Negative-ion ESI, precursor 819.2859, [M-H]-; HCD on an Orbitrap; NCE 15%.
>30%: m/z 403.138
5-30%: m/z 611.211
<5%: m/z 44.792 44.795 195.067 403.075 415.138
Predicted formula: C43H48O16
Assigned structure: CCCC(=O)c1c(O)c(CC2=C(O)C(C)(C)C(=O)C(C(C)=O)=C2O)c(O)c(Cc2c(O)c(CC3=C(O)C(C)(C)C(=O)C(C(C)=O)=C3O)c(O)c(C(=O)CCC)c2O)c1O
Library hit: Dryocrassin ABBA
